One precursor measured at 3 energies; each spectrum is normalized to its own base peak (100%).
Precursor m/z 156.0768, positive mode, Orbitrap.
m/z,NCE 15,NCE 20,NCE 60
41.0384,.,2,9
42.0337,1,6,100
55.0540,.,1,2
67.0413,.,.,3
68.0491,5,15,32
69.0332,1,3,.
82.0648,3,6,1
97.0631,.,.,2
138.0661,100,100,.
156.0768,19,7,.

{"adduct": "[M+H]+", "fragments": "138.0661 C6H8N3O+", "formula": "C6H9N3O2", "smiles": "Cn1cc(CCC(=O)O)nn1"}
